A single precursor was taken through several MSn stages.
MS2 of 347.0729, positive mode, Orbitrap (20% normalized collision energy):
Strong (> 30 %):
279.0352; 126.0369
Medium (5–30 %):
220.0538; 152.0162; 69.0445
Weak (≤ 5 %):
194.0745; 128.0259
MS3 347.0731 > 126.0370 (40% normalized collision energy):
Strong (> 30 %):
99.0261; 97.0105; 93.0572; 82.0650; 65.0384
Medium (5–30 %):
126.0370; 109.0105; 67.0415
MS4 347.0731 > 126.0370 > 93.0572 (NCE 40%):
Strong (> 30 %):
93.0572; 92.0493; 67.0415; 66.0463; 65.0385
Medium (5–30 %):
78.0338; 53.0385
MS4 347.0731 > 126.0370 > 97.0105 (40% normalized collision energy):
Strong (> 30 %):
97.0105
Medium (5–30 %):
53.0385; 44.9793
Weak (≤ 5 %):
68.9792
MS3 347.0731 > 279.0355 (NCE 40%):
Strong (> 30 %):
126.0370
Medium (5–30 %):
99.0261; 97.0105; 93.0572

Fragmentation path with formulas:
C16H16ClN4OS+ -(C10H8ClN3O)-> C6H8NS+ -(HS)-> C6H7N+
C16H16ClN4OS+ -(C10H8ClN3O)-> C6H8NS+ -(CH3N)-> C5H5S+
C16H16ClN4OS+ -(C3H4N2)-> C13H12ClN2OS+
1. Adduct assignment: [M+H]+
2. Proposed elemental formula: C16H15ClN4OS
3. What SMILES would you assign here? c1ccnn1C(CNC(=O)Nc1ccccc1Cl)c1ccsc1
